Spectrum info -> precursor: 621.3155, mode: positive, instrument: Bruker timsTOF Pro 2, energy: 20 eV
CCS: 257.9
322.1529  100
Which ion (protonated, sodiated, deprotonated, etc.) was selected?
[2M+Na]+
What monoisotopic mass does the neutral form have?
299.1634
What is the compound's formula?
C17H21N3O2
Which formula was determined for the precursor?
C34H42N6NaO4+
Assigned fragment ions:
322.1529 C17H21N3NaO2+
